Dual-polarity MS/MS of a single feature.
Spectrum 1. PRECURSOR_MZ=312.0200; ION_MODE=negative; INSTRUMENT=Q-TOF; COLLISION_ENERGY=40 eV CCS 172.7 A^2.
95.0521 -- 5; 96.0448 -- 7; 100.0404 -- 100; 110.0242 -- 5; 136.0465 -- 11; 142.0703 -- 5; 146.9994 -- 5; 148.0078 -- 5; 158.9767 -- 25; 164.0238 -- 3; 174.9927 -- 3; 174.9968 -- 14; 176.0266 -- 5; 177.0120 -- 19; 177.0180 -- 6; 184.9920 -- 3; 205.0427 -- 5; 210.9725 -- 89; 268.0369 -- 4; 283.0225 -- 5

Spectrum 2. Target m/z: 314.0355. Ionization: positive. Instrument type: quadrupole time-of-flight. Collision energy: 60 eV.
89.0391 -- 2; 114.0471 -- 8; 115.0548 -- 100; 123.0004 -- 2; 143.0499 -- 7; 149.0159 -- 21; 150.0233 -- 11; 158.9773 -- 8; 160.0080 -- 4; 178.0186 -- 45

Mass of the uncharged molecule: 313.0273 from 312.0200 as [M-H]-, 313.0282 from 314.0355 as [M+H]+.
- So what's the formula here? C14H13Cl2NO3
- Fragment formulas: from the [M+H]+ precursor, 158.9773 C7H5Cl2+, 150.0233 C9H7Cl+, 149.0159 C9H6Cl+, 115.0548 C9H7+, 114.0471 C9H6+
- Any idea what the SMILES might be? c1(Cl)cc(Cl)ccc1C1CC1C(=O)NC1(C(=O)O)CC1
